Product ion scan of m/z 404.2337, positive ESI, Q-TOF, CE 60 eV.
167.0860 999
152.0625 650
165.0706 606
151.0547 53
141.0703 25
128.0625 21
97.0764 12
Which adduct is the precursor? [M+H]+. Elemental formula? C25H29N3O2. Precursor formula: C25H30N3O2+. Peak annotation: 167.0860 C13H11+; 165.0706 C13H9+. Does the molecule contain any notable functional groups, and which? amide, tertiary amine, benzene ring, piperazine, furan. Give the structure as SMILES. CC(NC(=O)CN1CCN(C(c2ccccc2)c2ccccc2)CC1)c1ccco1.
